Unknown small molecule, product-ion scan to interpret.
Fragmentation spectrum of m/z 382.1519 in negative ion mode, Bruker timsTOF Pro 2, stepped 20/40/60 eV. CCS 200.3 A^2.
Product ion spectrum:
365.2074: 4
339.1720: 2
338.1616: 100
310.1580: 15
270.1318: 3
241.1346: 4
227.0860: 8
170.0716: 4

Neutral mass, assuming [M-H]-: 382.1519 + 1.0073 = 383.1592 Da.
10 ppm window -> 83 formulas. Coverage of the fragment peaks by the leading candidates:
C19H21N5O4 -0.5 ppm, 95%
C11H25N7O6S +1.2 ppm, 95%
C14H22ClN9O2 +1.8 ppm, 95%
C13H22N9O3P +2.2 ppm, 95%
C16H22FN5O5 -3.4 ppm, 95%
Coverage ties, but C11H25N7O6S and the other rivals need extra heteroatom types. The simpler C19H21N5O4 is right (-0.5 ppm; RDBE 12).
Subformula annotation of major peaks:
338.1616 C18H20N5O2-, loss of carbon dioxide (CO2)
241.1346 C15H17N2O-, loss of C4H3N3O3
Likely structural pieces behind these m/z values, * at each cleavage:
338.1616 *c1cn(C2CCCN(C(=O)c3ccc(N4CCCC4=O)cc3)C2)nn1
Compound: 1-{1-[4-(2-oxopyrrolidin-1-yl)benzoyl]piperidin-3-yl}-1H-1,2,3-triazole-4-carboxylic acid. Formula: C19H21N5O4. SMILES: O=C(O)c1cn(C2CCCN(C(=O)c3ccc(N4CCCC4=O)cc3)C2)nn1.
